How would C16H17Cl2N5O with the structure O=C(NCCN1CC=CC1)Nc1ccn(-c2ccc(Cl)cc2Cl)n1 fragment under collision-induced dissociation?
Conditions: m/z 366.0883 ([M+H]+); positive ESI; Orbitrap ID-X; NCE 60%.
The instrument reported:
idx  m/z (Th)  I  Ion
1  44.049  45  C2H6N+
2  68.013  11  C3H2NO+
3  69.008  19  C2HN2O+
4  69.070  15
5  96.081  89  C6H10N+
6  139.087  9  C7H11N2O+
7  151.018  22
8  165.022  13
9  183.972  11
10  185.987  18
11  186.983  21
12  191.025  21
13  198.982  13
14  210.983  40  C9H5Cl2N2+
15  219.020  24
16  253.989  100  C10H6Cl2N3O+
